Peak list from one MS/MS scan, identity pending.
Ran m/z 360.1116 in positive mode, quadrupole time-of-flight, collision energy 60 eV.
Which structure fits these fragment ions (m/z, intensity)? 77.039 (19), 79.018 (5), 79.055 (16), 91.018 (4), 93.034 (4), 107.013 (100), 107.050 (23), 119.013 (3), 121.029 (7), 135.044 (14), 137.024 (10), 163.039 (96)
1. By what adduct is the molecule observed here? [M+H]+
2. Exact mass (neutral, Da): 359.1037
3. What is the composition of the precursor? C18H19ClN3O3+
4. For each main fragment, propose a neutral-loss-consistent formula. 163.039 C9H7O3+, 107.050 C7H7O+, 107.013 C6H3O2+, 79.055 C6H7+, 77.039 C6H5+
5. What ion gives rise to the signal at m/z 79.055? C6H7+
6. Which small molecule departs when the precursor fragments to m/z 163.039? C9H12ClN3
7. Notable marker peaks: 77.039 = phenyl
8. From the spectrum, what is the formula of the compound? C18H18ClN3O3
9. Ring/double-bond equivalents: 11
10. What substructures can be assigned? amide, aniline nitrogen, benzene ring, pyridine, piperazine, aryl chloride
11. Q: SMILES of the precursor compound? O=C(c1cccc2c1OCCO2)N1CCN(c2ccc(Cl)cn2)CC1
